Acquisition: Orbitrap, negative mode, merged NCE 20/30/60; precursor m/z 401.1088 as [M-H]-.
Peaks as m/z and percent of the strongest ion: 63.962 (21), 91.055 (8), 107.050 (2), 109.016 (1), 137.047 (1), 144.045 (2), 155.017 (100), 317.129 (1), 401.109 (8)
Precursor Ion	C19H18FN4O3S-
Formula	C19H19FN4O3S
Groups	amide, sulfone, benzene ring, aryl fluoride
Smiles	Cc1ccc(S(=O)(=O)CCC(=O)Nc2ncn(Cc3cccc(F)c3)n2)cc1
